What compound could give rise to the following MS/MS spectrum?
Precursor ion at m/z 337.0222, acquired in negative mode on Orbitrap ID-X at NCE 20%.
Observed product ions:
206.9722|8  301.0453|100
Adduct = [M+Cl]-
Neutral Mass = 302.0525
Fragments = 301.0453 C15H10FN2O2S-
Neutral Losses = ClH (hydrogen chloride) to 301.0453
Formula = C15H11FN2O2S
Groups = aniline nitrogen; sulfonamide; benzene ring; pyridine; aryl fluoride
Smiles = O=S(=O)(Nc1cccc(F)c1)c1ccc2ncccc2c1
